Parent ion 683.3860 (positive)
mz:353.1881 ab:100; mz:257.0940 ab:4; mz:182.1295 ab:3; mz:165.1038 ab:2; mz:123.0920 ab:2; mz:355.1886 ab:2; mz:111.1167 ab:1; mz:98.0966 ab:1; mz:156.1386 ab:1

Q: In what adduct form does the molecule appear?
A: [2M+Na]+
Q: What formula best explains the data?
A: C16H30N2O3S
Q: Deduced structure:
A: CC1CCC(NS(=O)(=O)CC(=O)N2CCCC(C)CC2)CC1
Q: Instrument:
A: Bruker timsTOF Pro 2
Q: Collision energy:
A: 60 eV
Q: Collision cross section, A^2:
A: 270.1
